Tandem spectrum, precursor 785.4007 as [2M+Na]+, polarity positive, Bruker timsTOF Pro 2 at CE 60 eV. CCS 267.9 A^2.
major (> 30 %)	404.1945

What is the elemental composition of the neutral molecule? C22H27N3O3
Fragment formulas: 404.1945 C22H27N3NaO3+
